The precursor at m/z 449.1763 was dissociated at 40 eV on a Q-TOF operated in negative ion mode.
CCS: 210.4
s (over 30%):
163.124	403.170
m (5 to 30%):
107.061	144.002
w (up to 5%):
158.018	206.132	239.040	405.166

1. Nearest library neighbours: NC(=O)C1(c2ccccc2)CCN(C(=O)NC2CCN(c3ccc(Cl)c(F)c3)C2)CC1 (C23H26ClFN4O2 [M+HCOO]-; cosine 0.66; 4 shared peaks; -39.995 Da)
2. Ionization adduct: [M+HCOO]-
3. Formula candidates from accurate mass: C21H26ClFN4O (+0.4 ppm), C17H32Cl2F2N2O2 (-6.9 ppm), C10H26ClFN10O4 (-7.4 ppm); 126 CHNOPSFCl formulas within 10 ppm
4. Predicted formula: C21H26ClFN4O
5. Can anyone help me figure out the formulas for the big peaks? 403.170 C21H25ClFN4O-; 239.040 C11H9ClFN2O-; 163.124 C10H15N2-; 144.002 C6H4ClFN-; 107.061 C6H7N2-
6. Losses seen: CH2O2 (formic acid from the adduct) to 403.170
7. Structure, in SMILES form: CC(C)Cn1ncc(C(=O)NC2CCN(c3ccc(Cl)c(F)c3)C2)c1C1CC1
